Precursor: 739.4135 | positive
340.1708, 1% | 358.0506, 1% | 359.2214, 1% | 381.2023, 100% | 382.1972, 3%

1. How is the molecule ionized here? [2M+Na]+
2. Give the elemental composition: C18H26N6O2
3. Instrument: Bruker timsTOF Pro 2
4. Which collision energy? 40 eV
5. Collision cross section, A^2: 270.9
